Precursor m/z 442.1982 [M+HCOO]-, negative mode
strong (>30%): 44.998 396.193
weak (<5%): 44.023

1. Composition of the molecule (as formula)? C22H27N3O4
2. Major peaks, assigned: 396.193 C22H26N3O4-, 44.998 CHO2-
3. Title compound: N-[(2H-1,3-BENZODIOXOL-5-YL)METHYL]-2-[1-(3,5-DIMETHYL-1H-PYRROLE-2-CARBONYL)PIPERIDIN-4-YL]ACETAMIDE
4. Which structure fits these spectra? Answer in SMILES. O=C(CC1CCN(C(=O)c2[nH]c(C)cc2C)CC1)NCc1ccc2c(c1)OCO2
5. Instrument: Orbitrap ID-X
6. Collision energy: 20% (normalized)
